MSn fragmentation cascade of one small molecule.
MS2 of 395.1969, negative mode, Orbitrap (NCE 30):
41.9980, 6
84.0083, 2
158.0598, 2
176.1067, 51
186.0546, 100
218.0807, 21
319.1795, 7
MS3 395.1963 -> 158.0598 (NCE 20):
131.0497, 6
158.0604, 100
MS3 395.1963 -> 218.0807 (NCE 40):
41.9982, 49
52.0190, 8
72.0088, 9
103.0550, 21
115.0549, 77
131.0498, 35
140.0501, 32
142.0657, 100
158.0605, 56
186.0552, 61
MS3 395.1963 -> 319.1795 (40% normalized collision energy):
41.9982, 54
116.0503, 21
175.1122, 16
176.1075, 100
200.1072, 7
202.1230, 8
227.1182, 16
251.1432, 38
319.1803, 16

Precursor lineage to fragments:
C23H27N2O4- -(C11H15NO)-> C12H12NO3-
ADDUCT	[M-H]-
FORMULA	C23H28N2O4
SMILES	COC(=O)CNC(=O)C(Cc1ccccc1)NC(=O)c1ccc(C(C)(C)C)cc1
